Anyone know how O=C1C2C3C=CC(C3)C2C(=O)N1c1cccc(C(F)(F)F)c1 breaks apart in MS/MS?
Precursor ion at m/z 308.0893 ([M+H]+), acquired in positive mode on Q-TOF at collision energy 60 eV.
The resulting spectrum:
short [0-5%]:
125.020	139.035	140.031	144.045	146.040	167.030
medium [5-30%]:
95.030	116.050	117.057	119.029	160.037	166.047	168.026	172.038	176.032	194.042	196.037	214.048	222.037
tall [30-100%]:
145.027
